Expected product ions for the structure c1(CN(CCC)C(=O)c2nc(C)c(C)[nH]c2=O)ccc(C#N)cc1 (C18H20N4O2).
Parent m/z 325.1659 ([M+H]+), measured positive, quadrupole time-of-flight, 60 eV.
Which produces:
# TALL [above 30% of base peak]
89.0393; 116.0502; 123.0562
# MEDIUM [5-30%]
95.0608
# SHORT [below 5%]
82.0290; 91.0300
